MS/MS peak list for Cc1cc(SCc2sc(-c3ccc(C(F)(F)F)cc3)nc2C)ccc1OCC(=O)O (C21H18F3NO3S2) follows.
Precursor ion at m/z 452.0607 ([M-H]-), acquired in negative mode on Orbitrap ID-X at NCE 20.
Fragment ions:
```
123.027, 2 = C7H7S-
138.014, 100 = C7H6OS-
196.019, 2
394.053, 42
452.058, 14
```
